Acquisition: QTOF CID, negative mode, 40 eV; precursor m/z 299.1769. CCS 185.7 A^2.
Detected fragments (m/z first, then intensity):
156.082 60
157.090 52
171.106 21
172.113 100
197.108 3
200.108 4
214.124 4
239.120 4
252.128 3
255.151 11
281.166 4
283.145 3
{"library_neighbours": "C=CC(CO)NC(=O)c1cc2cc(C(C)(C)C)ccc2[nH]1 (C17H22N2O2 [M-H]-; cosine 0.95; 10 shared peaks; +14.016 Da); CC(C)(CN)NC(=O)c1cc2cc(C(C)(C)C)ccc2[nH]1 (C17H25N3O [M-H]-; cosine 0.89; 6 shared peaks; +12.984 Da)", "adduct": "[M-H]-", "formula": "C18H24N2O2", "fragments": "172.113 C12H14N-; 157.090 C11H11N-; 156.082 C11H10N-", "smiles": "CC(O)C1(NC(=O)c2cc3cc(C(C)(C)C)ccc3[nH]2)CC1"}
